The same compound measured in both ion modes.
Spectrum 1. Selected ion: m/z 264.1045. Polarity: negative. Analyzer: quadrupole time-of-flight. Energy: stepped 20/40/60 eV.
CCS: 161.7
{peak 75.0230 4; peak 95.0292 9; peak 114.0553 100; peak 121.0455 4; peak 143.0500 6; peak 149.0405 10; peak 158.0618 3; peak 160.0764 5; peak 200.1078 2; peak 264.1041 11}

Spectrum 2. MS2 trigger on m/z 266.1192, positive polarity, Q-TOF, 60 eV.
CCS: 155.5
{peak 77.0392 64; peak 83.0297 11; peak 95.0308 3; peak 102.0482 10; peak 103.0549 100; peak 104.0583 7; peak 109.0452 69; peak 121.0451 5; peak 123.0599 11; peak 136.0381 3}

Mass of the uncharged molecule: 265.1118 from 264.1045 as [M-H]-; 265.1119 from 266.1192 as [M+H]+.
What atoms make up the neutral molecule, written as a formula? C14H16FNO3
Fragment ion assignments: from the [M+H]+ precursor, 136.0381 C7H6NO2+, 123.0599 C8H8F+, 121.0451 C8H6F+, 109.0452 C7H6F+, 95.0308 C6H4F+
Suggested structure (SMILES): O=C(O)CN(C(=O)CCc1ccccc1F)C1CC1
Compound: 2-[N-cyclopropyl-3-(2-fluorophenyl)propanamido]acetic acid
